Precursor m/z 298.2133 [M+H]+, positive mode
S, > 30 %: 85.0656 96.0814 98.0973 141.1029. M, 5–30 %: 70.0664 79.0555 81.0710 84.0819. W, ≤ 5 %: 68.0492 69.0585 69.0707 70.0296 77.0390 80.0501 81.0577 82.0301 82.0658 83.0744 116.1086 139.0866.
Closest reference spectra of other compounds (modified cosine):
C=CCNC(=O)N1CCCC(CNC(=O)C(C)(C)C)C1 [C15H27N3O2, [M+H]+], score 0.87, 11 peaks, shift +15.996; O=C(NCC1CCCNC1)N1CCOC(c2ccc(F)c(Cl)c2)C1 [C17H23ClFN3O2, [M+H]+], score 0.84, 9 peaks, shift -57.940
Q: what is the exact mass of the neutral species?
297.2052
Formula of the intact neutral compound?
C15H27N3O3
Any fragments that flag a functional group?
84.0819 = tetrahydropyridinium (piperidine type)
Predicted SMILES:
COC1CC(N(C)C(=O)NCC2CCCN(C(C)=O)C2)C1
Instrument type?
Bruker timsTOF Pro 2
Which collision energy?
60 eV
Collision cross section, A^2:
171.4
